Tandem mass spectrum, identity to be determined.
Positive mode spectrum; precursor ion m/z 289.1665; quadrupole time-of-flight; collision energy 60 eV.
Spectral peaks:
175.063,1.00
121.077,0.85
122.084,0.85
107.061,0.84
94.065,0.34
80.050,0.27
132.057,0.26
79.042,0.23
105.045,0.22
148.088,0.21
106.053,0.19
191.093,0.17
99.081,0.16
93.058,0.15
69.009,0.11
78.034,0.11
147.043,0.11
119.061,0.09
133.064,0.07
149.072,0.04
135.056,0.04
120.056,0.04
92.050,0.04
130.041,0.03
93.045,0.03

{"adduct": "[M+H]+", "neutral_mass": "288.1586", "precursor_ion": "C15H21N4O2+", "formula": "C15H20N4O2", "smiles": "n1cc(-c2nc(C3(OC)CCCC3)no2)cc(N(C)C)c1", "name": "5-[3-(1-methoxycyclopentyl)-1,2,4-oxadiazol-5-yl]-N,N-dimethylpyridin-3-amine"}
